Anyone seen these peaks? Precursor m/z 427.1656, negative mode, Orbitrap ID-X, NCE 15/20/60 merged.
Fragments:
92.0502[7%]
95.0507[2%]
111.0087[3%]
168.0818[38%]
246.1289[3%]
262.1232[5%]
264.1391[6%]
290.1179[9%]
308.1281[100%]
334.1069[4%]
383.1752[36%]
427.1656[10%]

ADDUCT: [M-H]-
FORMULA: C26H24N2O4
SMILES: O=C(Nc1ccccc1)Nc1ccc(-c2ccc(C(=O)C3CCCC3C(=O)O)cc2)cc1
